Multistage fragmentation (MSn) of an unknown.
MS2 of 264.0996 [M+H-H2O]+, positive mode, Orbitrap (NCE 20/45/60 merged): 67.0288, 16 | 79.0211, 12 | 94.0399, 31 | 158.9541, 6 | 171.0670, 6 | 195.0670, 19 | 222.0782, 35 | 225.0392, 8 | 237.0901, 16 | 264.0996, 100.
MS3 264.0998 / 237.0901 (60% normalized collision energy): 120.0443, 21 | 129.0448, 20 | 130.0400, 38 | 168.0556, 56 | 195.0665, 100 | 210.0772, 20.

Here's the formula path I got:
C13H10N7+, minus CHN gives C12H9N6+
Formula	C13H11N7O
Smiles	n1cn[nH]c1-c1ccccc1NC(=O)c1nccnc1N
